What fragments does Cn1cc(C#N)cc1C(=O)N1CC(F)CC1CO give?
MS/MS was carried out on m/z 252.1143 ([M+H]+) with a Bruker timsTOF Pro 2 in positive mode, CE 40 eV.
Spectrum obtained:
Short (up to 5%) | 82.0657 [C5H8N+] / 102.0721 [C5H9FN+]
Medium (5 to 30%) | 78.0350 / 105.0454
Tall (over 30%) | 133.0402 [C7H5N2O+]
